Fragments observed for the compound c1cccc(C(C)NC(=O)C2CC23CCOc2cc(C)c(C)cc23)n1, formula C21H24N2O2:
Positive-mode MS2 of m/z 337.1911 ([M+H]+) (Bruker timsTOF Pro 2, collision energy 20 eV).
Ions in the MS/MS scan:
strong (>30%): 123.093 215.108 337.191
medium (5-30%): 106.066 187.113 200.084 319.182
weak (<5%): 145.077
